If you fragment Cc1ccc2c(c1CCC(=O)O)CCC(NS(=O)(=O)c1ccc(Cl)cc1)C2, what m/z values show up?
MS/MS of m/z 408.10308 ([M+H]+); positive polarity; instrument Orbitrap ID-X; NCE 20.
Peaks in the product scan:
# HIGH [> 30 %]
199.11160	181.10106
# MID [5–30 %]
217.12250	157.10066
